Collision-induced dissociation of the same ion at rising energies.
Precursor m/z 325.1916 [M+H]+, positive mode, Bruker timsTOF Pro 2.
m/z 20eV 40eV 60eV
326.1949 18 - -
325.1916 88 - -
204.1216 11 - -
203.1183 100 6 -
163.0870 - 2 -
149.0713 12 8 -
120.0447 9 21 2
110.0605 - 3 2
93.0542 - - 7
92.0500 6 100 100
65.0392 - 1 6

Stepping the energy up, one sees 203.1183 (C12H15N2O+) lose its lead to 92.0500 (C6H6N+).
{"formula": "C20H24N2O2", "smiles": "Cc1ccc(C)c(OC2CCN(C(=O)c3cccc(C)n3)CC2)c1", "name": "2-[4-(2,5-dimethylphenoxy)piperidine-1-carbonyl]-6-methylpyridine"}
